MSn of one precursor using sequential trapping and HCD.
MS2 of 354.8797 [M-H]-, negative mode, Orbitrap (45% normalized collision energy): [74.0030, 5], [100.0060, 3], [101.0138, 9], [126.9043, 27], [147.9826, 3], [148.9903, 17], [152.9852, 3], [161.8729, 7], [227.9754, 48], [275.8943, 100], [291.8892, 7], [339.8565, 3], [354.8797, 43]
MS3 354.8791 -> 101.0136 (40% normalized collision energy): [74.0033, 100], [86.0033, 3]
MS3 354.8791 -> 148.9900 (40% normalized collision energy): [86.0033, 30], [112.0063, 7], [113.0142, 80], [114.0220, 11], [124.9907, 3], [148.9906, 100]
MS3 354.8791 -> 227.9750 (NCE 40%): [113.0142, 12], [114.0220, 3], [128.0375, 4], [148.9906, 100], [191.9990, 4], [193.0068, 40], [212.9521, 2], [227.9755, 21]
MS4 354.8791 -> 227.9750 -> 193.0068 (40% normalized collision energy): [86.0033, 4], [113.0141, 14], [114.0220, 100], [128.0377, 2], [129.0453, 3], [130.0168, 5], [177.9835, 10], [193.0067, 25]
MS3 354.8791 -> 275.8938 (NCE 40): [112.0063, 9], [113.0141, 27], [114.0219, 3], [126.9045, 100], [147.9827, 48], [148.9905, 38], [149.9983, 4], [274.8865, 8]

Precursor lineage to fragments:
C8H5ClIN2O2S- -(CH3IO2S)-> C7H2ClN2-
C8H5ClIN2O2S- -(I)-> C8H5ClN2O2S- -(Cl)-> C8H5N2O2S-
C8H5ClIN2O2S- -(CH3O2S)-> C7H2ClIN2-
Formula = C8H6ClIN2O2S
Smiles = CS(=O)(=O)c1nc2cc(I)c(Cl)cc2[nH]1
